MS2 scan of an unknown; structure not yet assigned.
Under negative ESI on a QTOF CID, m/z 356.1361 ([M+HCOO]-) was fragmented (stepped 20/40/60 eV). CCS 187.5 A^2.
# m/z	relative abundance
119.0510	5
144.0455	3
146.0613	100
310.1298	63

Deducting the [M+HCOO]- adduct from the precursor gives 356.1361 - 44.9982 = 311.1379 Da.
The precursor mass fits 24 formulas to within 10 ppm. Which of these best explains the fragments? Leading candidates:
C16H17N5O2 -1.1 ppm, 100%
C11H18ClN9 +1.7 ppm, 100%
C15H21NO6 +3.2 ppm, 100%
Both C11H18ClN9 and C16H17N5O2 rationalize the MS/MS pattern to the same extent, and the correct formula is C16H17N5O2 (-1.1 ppm, RDBE 11).
Main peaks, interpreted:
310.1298 C16H16N5O2-, loss of formic acid from the adduct (CH2O2)
146.0613 C9H8NO-, loss of C8H10N4O3
119.0510 C8H7O-, loss of C9H11N5O3
For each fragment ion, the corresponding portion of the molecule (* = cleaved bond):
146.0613 *NCc1cc2ccccc2o1
119.0510 *c1cc2ccccc2o1
Which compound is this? 3-[(1-benzofuran-2-yl)methyl]-1-({5H,6H,7H-pyrrolo[2,1-c][1,2,4]triazol-3-yl}methyl)urea, C16H17N5O2, SMILES O=C(NCc1cc2ccccc2o1)NCc1nnc2n1CCC2.
